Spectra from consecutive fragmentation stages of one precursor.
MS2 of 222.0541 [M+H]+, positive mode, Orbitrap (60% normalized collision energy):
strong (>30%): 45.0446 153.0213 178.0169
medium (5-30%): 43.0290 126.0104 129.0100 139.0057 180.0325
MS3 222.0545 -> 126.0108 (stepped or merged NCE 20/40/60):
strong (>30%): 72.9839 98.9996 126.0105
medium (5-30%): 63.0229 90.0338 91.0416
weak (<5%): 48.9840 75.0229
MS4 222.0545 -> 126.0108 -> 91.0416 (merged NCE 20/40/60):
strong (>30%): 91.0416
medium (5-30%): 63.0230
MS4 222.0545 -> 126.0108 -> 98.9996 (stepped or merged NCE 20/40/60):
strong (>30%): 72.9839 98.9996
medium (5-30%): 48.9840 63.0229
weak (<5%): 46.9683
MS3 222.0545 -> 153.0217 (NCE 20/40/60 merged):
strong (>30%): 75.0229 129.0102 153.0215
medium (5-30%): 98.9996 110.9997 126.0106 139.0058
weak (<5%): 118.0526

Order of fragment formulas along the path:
C9H9ClN5+ -(C3H4N4)-> C6H5ClN+ -(Cl)-> C6H5N+
C9H9ClN5+ -(C3H4N4)-> C6H5ClN+ -(CHN)-> C5H4Cl+
FORMULA: C9H8ClN5
CLASS: Triazines / Aminotriazines
SMILES: Nc1ncnc(Nc2ccc(Cl)cc2)n1
NAME: Chlorazanil
